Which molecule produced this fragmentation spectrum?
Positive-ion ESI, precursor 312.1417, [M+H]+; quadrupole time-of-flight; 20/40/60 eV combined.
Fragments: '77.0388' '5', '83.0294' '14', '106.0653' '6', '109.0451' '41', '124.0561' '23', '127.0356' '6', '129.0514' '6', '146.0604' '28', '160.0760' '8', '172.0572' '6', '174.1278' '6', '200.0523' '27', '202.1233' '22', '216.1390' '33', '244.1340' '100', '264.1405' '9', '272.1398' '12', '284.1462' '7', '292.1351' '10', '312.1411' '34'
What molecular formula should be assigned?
C16H19F2NO3
Contained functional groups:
imide, benzene ring
Report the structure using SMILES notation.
C1(CC)(CC)CC(=O)N(c2cccc(OC(F)F)c2C)C1=O
